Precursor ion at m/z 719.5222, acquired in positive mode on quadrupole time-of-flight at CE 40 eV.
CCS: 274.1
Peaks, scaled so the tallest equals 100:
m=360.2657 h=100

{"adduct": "[2M+H]+", "neutral_mass": "359.2573", "formula": "C21H33N3O2", "fragments": "360.2657 C21H34N3O2+"}
